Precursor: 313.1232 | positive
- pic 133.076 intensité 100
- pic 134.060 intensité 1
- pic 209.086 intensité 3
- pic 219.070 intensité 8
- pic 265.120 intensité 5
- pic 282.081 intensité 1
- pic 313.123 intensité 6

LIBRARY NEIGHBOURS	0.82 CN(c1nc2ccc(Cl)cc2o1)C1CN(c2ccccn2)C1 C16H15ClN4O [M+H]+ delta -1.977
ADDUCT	[M+H]+
NEUTRAL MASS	312.1157
FORMULA	C15H16N6S
NEUTRAL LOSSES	CH4S (methanethiol) to 265.120
SMILES	CSc1ncc(C#N)c(N(C)C2CN(c3ccccn3)C2)n1
INSTRUMENT	Orbitrap ID-X
COLLISION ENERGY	NCE 30
